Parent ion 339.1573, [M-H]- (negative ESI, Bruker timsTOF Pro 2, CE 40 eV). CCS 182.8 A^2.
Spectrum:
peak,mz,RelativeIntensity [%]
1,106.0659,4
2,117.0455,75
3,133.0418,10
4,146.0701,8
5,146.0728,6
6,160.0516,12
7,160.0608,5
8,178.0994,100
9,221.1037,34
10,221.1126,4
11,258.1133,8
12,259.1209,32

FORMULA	C17H20N6O2
SMILES	COCc1n[nH]c(C2CCCCN2C(=O)c2ccc3cncn3c2)n1
NAME	1-{imidazo[1,5-a]pyridine-6-carbonyl}-2-[3-(methoxymethyl)-1H-1,2,4-triazol-5-yl]piperidine
